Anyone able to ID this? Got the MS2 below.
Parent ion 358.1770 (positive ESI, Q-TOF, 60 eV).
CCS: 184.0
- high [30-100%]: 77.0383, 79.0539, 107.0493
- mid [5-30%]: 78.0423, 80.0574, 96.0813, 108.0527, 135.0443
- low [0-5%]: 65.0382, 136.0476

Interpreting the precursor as [M+H]+ gives M = 358.1770 - 1.0073, i.e. 357.1697 Da.
Exam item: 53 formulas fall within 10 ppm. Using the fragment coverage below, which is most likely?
C12H23N9O2S +0.5 ppm, 98%
C16H24FN3O5 -0.8 ppm, 98%
C19H23N3O4 +2.4 ppm, 98%
Fragment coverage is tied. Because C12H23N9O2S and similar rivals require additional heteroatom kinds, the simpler C19H23N3O4 is chosen (+2.4 ppm; RDBE 10).
Consistent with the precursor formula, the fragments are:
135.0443 C8H7O2+, loss of C11H17N3O2
107.0493 C7H7O+, loss of C12H17N3O3
96.0813 C6H10N+, loss of C13H14N2O4
79.0539 C6H7+, loss of C13H17N3O4
77.0383 C6H5+, loss of C13H19N3O4
Here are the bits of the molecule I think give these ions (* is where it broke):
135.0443 *C(=O)c1ccoc1C1CC1
107.0493 *c1ccoc1C1CC1
Our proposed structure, c1(CC2(O)CCCN(C(=O)c3ccoc3C3CC3)C2)nc(C2CC2)no1, matches the formula C19H23N3O4.
